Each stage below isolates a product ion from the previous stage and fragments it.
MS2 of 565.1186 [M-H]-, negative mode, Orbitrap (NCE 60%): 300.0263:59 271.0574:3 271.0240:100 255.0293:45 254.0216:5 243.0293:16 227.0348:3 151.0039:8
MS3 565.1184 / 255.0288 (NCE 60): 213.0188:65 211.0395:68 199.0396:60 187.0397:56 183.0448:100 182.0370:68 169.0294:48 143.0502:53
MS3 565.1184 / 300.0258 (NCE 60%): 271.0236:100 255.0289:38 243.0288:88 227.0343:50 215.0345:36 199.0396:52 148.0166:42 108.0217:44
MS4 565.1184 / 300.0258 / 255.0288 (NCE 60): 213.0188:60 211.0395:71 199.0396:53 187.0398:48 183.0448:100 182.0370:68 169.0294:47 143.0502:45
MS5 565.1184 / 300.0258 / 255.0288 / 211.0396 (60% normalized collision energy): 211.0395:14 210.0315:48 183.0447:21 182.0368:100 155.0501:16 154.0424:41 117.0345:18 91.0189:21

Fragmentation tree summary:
C25H25O15-, minus C11H18O10 gives C14H7O5-
C25H25O15-, minus C10H17O8 gives C15H8O7-, minus CHO2 gives C14H7O5-, minus CO2 gives C13H7O3-
Composition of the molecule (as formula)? C25H26O15
So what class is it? Flavonoid glycosides
What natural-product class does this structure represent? Shikimates and Phenylpropanoids; Flavonoids
Compound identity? Quercetin 3-xylosyl-(1->2)-alpha-L-arabinofuranoside
What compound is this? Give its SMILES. O=c1c(OC2OC(CO)C(O)C2OC2OCC(O)C(O)C2O)c(-c2ccc(O)c(O)c2)oc2cc(O)cc(O)c12
